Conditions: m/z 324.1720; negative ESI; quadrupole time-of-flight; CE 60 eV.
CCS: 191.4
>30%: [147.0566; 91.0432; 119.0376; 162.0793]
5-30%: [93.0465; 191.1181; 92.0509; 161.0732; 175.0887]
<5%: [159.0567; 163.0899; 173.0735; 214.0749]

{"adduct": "[M-H]-", "formula": "C19H23N3O2", "fragments": "147.0566 C8H7N2O-, 119.0376 C7H5NO-, 91.0432 C6H5N-", "groups": "amide; benzene ring; pyridine", "smiles": "c1cc(NC(=O)CCc2ccncc2)ccc1C(=O)N(CC)CC"}
